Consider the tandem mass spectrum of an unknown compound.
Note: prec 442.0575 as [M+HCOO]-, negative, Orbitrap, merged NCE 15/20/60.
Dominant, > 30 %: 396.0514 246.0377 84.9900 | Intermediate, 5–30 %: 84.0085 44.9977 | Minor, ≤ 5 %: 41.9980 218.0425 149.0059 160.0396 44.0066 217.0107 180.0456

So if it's [M+HCOO]-, the molecule itself is 442.0575 - 44.9982 = 397.0593 Da.
101 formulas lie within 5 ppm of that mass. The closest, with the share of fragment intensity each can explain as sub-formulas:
C10H10F3N7O7 -0.2 ppm, 100%
C18H14F3NO4S -0.7 ppm, 99%
C10H18F3N3O6S2 +1.0 ppm, 100%
C16H8F5N5O2 -1.3 ppm, 100%
C19H7F4N5O +1.6 ppm, 100%
Explained-intensity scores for C18H14F3NO4S and C10H10F3N7O7 are indistinguishable; the molecular formula is C18H14F3NO4S (-0.7 ppm, RDBE 11).
So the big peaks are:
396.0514 C18H13F3NO4S-, loss of formic acid from the adduct (CH2O2)
246.0377 C13H6F2NO2-, loss of C6H9FO4S
84.9900 CF3O-, loss of C18H15NO5S
84.0085 C3H2NO2-, loss of C16H13F3O4S
41.9980 CNO-, loss of C18H15F3O5S; cyanate
Substructures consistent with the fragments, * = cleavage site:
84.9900 *OC(F)(F)F
84.0085 *C(=O)NCC(*)O
The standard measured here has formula C18H14F3NO4S and structure O=C(NCC(O)c1ccc(-c2cccs2)o1)c1ccc(OC(F)(F)F)cc1.
